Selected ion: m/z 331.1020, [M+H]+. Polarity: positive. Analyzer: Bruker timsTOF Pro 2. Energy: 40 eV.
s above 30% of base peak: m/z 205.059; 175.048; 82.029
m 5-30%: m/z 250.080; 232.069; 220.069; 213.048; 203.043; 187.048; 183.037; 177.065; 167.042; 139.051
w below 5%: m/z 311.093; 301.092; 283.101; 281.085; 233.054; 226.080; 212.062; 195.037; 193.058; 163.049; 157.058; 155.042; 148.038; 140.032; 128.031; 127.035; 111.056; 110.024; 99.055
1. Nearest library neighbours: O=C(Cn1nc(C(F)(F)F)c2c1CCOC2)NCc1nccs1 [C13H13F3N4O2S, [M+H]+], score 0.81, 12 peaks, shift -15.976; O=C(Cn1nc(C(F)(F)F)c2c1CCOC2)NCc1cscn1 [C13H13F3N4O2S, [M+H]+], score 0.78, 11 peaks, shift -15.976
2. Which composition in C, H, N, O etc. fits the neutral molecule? C13H13F3N4O3
3. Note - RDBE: 8
4. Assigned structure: O=C(Cn1nc(C(F)(F)F)c2c1CCOC2)NCc1cocn1
